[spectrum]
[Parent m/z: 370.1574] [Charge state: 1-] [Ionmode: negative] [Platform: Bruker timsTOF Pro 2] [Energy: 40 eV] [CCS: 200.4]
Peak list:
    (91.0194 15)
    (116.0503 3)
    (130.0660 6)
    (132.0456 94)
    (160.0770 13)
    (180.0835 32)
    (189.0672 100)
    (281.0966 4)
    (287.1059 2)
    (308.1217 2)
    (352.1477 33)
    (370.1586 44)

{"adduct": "[M-H]-", "neutral_mass": "371.1645", "candidate_formulas": "C12H24ClF2N7O2 (-0.4 ppm), C20H22FN3O3 (+0.4 ppm), C15H25F4N3OS (-2.1 ppm), C12H29N5O4S2 (-3.8 ppm), C17H32Cl2FNS (+8.1 ppm); 70 CHNOPSFCl formulas within 10 ppm", "formula": "C20H22FN3O3", "smiles": "c1(NC(=O)c2ccc(N3CCOCC3)c(F)c2)cc(C(=O)NC)ccc1C"}
